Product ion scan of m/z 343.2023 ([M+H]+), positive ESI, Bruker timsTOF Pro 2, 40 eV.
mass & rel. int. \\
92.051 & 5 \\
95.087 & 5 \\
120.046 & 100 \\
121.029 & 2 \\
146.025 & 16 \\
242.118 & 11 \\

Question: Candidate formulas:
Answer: C20H26N2O3 (+2.0 ppm), C14H28F2N2O5 (-4.7 ppm), C15H26F4N2O2 (+5.8 ppm), C20H29ClF2 (+7.1 ppm); 40 CHNOPSFCl formulas within 10 ppm
Question: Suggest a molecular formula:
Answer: C20H26N2O3
Question: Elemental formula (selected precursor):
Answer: C20H27N2O3+
Question: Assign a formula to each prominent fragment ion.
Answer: 242.118 C15H16NO2+; 146.025 C8H4NO2+; 120.046 C7H6NO+; 95.087 C7H11+; 92.051 C6H6N+
Question: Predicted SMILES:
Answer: O=C(CC1=CCCCC1)Nc1ccc(C(=O)NC2CCOCC2)cc1
Question: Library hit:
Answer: 4-[2-(cyclohex-1-en-1-yl)acetamido]-N-(oxan-4-yl)benzamide
